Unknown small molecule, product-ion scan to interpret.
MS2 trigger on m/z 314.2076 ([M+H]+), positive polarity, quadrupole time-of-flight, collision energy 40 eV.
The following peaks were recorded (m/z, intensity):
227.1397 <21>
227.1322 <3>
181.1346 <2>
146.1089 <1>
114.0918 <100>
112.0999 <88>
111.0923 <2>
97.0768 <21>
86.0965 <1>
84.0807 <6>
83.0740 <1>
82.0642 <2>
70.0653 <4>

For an [M+H]+ ion, the uncharged species has mass 314.2076 - 1.0073 = 313.2003 Da.
formula_candidates=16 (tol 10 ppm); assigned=C15H27N3O4; error=+0.5 ppm; rdbe=4
Taking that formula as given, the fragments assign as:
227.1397 C11H19N2O3+, loss of morpholine (C4H9NO)
114.0918 C6H12NO+, loss of C9H16N2O3
112.0999 C6H12N2+, loss of C9H16NO4
97.0768 C5H9N2+, loss of C10H19NO4
84.0807 C5H10N+, loss of C10H18N2O4
Substructures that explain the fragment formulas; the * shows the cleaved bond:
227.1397 *CCN1CCN(C2(C(=O)O)CCOC2)CC1
114.0918 *CCN1CCOCC1
112.0999 *CCN1CCN(*)CC1
97.0768 *CN1CCN(*)CC1
Result: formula C15H27N3O4, SMILES N1(CCN2CCOCC2)CCN(C2(C(=O)O)CCOC2)CC1
